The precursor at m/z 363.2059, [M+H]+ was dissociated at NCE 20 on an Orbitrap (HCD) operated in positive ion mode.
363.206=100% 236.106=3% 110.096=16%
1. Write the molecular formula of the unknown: C23H26N2O2
2. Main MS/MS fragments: 236.106 C16H14NO+, 110.096 C7H12N+
3. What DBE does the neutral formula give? 12
4. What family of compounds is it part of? 1-phenyltetrahydroisoquinolines
5. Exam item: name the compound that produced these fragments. Solifenacin
6. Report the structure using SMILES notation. N1(C(=O)OC2CN3CCC2CC3)CCc2ccccc2C1c1ccccc1
